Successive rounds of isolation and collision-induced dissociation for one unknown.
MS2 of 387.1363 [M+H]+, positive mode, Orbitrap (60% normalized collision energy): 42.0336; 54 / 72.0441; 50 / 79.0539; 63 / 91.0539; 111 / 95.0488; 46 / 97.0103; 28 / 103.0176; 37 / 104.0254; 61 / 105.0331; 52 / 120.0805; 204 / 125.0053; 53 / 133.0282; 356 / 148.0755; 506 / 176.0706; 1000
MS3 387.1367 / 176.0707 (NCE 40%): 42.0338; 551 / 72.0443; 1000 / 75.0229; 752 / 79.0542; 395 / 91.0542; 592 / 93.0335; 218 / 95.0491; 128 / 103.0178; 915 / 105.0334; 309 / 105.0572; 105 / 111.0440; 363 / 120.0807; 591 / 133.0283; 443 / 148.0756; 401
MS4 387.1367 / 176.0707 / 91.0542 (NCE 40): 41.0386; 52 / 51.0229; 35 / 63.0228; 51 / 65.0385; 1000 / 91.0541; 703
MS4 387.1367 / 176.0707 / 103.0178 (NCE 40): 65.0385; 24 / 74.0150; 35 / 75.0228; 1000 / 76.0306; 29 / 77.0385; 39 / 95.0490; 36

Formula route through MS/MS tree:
C20H23N2O4S+, minus C10H13NO2S gives C10H10NO2+, minus C3H3NO2 gives C7H7+
C20H23N2O4S+, minus C10H13NO2S gives C10H10NO2+, minus C3H7NO gives C7H3O+
FORMULA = C20H22N2O4S
SMILES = CN(C)C(=O)c1cccc(C(=O)NC2CC(S(=O)(=O)c3ccccc3)C2)c1
